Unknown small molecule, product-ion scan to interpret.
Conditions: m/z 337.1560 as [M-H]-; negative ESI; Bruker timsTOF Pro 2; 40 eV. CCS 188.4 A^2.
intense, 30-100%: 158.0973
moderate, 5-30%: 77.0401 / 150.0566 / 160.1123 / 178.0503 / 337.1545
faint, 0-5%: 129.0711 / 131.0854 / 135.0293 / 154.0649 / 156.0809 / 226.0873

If [M-H]- is correct, the neutral compound is 337.1560 + 1.0073 = 338.1633 Da.
formula_candidates=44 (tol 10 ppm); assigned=C20H22N2O3; error=+0.7 ppm; rdbe=11
Key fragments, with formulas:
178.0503 C9H8NO3-, loss of C11H13N
160.1123 C11H14N-, loss of C9H7NO3
158.0973 C11H12N-, loss of C9H9NO3
156.0809 C11H10N-, loss of C9H11NO3
150.0566 C8H8NO2-, loss of C12H13NO
131.0854 C10H11-, loss of C10H10N2O3
77.0401 C6H5-, loss of C14H16N2O3
Name: methyl 4-(4-phenylpiperidine-4-amido)benzoate; Formula: C20H22N2O3; SMILES: COC(=O)c1ccc(NC(=O)C2(c3ccccc3)CCNCC2)cc1
